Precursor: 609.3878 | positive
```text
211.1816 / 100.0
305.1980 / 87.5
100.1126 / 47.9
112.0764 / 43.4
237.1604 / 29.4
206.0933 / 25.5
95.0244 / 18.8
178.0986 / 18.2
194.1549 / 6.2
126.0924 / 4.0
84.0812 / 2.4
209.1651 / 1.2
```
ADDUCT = [2M+H]+
FORMULA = C16H24N4O2
DIAGNOSTIC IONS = 84.0812 = tetrahydropyridinium (piperidine type)
GROUPS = amide; piperidine; pyrazole
NAME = 4-methyl-1-[1-(1H-pyrazole-4-carbonyl)piperidine-4-carbonyl]piperidine
SMILES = CC1CCN(C(=O)C2CCN(C(=O)c3cn[nH]c3)CC2)CC1
INSTRUMENT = Bruker timsTOF Pro 2
COLLISION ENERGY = 60 eV
CCS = 252.6
